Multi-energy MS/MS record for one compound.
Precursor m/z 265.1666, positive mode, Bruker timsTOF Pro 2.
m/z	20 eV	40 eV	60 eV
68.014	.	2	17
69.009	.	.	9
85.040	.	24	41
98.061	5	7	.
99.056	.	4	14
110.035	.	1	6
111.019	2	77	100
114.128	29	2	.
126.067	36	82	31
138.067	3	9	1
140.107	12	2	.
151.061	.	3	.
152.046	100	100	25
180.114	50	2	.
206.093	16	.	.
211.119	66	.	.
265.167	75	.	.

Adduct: [M+H]+
Fragments: 211.119 C9H15N4O2+; 206.093 C10H12N3O2+; 152.046 C6H6N3O2+; 140.107 C8H14NO+; 126.067 C5H8N3O+; 114.128 C7H16N+; 99.056 C4H7N2O+
Formula: C13H20N4O2
Smiles: CCCN(CC1CC1)C(=O)Nc1cc(OC)ncn1
